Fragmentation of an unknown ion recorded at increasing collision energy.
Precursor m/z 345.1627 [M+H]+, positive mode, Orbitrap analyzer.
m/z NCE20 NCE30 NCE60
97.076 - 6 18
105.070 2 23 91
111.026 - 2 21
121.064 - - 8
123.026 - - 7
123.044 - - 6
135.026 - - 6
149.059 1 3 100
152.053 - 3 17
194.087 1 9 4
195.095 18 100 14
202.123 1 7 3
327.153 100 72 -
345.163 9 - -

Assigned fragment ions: 327.153 C19H23N2OS+; 195.095 C10H15N2S+; 152.053 C8H10NS+; 111.026 C6H7S+; 105.070 C8H9+; 97.076 C5H9N2+. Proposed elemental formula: C19H24N2O2S. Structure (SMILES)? Cc1cccc(CC(=O)N2CCN(CC(O)c3cccs3)CC2)c1.
